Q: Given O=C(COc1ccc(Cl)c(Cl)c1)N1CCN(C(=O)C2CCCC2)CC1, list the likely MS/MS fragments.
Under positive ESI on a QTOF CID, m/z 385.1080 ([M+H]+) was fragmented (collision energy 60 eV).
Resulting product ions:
strong (>30%): 69.0692 68.0492
medium (5-30%): 174.9779 174.9700 172.9673 146.9570 111.0162 110.9996 110.9975 87.0900 86.0826 86.0588 85.0765 85.0529 82.0669
weak (<5%): 139.0060
Ion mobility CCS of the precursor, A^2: 182.0
